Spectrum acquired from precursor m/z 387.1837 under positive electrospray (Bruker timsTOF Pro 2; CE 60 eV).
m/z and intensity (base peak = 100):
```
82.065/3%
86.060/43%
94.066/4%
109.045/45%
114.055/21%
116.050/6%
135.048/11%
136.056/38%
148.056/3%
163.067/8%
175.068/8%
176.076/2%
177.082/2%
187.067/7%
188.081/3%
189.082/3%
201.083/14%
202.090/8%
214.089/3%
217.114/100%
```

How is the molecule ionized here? [M+H]+
Monoisotopic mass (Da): 386.1754
Formula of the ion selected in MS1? C20H24FN4O3+
Label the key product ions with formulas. 217.114 C13H14FN2+, 201.083 C12H10FN2+, 114.055 C5H8NO2+, 109.045 C7H6F+, 86.060 C4H8NO+
Which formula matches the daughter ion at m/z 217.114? C13H14FN2+
Characteristic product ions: 109.045 = fluorobenzyl
Write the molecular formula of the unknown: C20H23FN4O3
Calc. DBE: 11
Propose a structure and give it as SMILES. CC1(C)CN(C(=O)CN2CCOCC2=O)C1c1nccn1-c1cccc(F)c1
Substance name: 4-(2-{2-[1-(3-fluorophenyl)-1H-imidazol-2-yl]-3,3-dimethylazetidin-1-yl}-2-oxoethyl)morpholin-3-one
